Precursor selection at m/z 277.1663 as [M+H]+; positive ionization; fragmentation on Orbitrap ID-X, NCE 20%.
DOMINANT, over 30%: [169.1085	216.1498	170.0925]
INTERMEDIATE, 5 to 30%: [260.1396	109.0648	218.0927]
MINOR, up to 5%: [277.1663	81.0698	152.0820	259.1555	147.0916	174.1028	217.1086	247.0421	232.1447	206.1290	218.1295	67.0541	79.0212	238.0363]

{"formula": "C14H20N4O2", "rdbe": "7", "smiles": "CC#CCCCC(=O)Nc1c(C(N)=O)n[nH]c1C(C)C"}
